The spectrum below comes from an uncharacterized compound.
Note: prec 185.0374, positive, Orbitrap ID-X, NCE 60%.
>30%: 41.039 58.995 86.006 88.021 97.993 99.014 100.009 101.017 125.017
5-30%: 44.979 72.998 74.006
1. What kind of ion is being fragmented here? [M+H]+
2. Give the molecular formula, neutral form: C7H8N2O2S
3. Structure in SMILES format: O=C(O)c1cnc(NC2CC2)s1
